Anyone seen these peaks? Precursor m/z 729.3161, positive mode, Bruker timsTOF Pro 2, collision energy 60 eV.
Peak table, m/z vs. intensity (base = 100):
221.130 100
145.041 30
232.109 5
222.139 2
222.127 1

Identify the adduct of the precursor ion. [2M+H]+. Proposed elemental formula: C20H20N4O3. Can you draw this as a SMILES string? O=C(Nc1ccc(CC(=O)N2CCOCC2)cc1)c1n[nH]c2ccccc12. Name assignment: N-{4-[2-(morpholin-4-yl)-2-oxoethyl]phenyl}-1H-indazole-3-carboxamide.
